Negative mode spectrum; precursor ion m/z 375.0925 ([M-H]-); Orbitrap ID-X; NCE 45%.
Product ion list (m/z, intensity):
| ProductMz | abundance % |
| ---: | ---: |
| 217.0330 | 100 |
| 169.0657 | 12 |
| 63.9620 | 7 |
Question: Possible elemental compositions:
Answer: C20H16N4O2S (+1.0 ppm), C15H19F3N4S2 (-1.5 ppm), C9H18F6N4O3S (-1.6 ppm), C13H19ClFN6O2P (+4.8 ppm); 70 CHNOPSFCl formulas within 5 ppm
Question: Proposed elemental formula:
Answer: C20H16N4O2S
Question: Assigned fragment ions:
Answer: 217.0330 C12H9O2S-; 63.9620 O2S-
Question: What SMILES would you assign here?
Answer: S(=O)(=O)(Nc1cc(-c2cccnc2)[nH]n1)c1cccc(-c2ccccc2)c1
